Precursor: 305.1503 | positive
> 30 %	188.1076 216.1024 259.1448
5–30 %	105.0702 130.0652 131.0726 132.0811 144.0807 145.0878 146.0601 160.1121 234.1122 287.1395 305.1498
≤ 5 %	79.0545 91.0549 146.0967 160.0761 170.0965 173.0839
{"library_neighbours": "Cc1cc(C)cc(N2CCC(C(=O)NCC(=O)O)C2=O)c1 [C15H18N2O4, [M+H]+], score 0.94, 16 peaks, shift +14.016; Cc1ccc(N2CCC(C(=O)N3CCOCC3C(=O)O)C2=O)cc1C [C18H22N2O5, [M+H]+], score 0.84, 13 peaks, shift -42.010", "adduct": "[M+H]+", "candidate_formulas": "C9H17F5N6 (-1.5 ppm), C16H20N2O4 (+2.4 ppm), C14H25FN2S2 (-4.3 ppm), C17H21FN2S (+6.8 ppm); 29 CHNOPSFCl formulas within 10 ppm", "formula": "C16H20N2O4", "fragments": "287.1395 C16H19N2O3+; 259.1448 C15H19N2O2+; 216.1024 C13H14NO2+; 188.1076 C12H14NO+; 146.0601 C9H8NO+", "smiles": "Cc1ccc(N2CCC(C(=O)N(C)CC(=O)O)C2=O)cc1C", "instrument": "Bruker timsTOF Pro 2", "collision_energy": "20/40/60 eV combined", "ccs": "172.8"}
